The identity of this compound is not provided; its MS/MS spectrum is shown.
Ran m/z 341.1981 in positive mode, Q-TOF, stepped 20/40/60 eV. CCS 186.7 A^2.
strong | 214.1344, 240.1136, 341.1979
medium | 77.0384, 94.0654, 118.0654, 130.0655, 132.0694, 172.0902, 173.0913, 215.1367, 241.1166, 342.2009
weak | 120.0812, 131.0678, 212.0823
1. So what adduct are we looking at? [M+H]+
2. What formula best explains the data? C19H24N4O2
3. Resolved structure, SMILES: Cc1c(C2CC2)nn(-c2ccccc2)c1NC(=O)NCC1(O)CCC1
4. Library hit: 1-(3-cyclopropyl-4-methyl-1-phenyl-1H-pyrazol-5-yl)-3-[(1-hydroxycyclobutyl)methyl]urea
